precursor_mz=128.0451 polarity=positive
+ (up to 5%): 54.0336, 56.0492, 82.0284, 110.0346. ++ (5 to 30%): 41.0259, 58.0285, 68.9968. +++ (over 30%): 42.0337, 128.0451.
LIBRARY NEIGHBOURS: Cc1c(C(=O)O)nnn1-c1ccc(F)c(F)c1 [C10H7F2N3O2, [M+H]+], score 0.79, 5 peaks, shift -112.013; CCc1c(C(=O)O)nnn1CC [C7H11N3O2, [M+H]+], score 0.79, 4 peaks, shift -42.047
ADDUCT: [M+H]+
FORMULA: C4H5N3O2
SMILES: Cn1cc(C(=O)O)nn1
INSTRUMENT: Orbitrap ID-X
COLLISION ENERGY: NCE 20/30/60 merged
